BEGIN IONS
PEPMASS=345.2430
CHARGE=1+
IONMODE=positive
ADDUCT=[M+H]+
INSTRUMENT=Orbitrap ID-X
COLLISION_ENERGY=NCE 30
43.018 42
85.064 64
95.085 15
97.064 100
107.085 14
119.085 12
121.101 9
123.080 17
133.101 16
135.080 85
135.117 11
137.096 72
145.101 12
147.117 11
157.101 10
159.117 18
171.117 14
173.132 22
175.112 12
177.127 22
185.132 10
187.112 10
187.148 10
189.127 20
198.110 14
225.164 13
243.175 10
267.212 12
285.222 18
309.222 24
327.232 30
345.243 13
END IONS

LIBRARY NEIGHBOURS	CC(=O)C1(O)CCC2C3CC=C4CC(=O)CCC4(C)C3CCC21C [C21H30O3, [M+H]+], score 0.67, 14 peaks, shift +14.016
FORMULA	C22H32O3
NEUTRAL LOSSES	H2O (water) to 327.232; H4O2 (two waters) to 309.222
SMILES	CC1CC2C(C(O)CC3(C)C(C(C)=O)CCC23)C2(C)CCC(=O)C=C12
NAME	medrysone
